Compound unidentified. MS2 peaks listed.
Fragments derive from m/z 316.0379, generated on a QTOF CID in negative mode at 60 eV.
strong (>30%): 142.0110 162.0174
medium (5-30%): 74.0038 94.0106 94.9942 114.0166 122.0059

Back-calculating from [M-H]-, 316.0379 + 1.0073 yields a neutral mass of 317.0452 Da.
Of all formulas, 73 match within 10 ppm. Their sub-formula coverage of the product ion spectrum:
C15H12FN3S2 -1.5 ppm, 100%
C12H10F3N3O2S +1.9 ppm, 100%
C11H9F2N3O6 -2.4 ppm, 100%
Fragment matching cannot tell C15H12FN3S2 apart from C12H10F3N3O2S; the correct formula is C12H10F3N3O2S (+1.9 ppm, RDBE 8).
Reading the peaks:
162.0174 C6H3F3NO-, loss of C6H6N2OS
142.0110 C6H2F2NO-, loss of C6H7FN2OS
114.0166 C5H2F2N-, loss of C7H7FN2O2S
74.0038 C5N-, loss of C7H9F3N2O2S
Candidate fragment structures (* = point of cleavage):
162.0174 *n1cccc(C(F)(F)F)c1=O
The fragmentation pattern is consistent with CC(=O)Nc1nc(Cn2cccc(C(F)(F)F)c2=O)cs1, formula C12H10F3N3O2S.
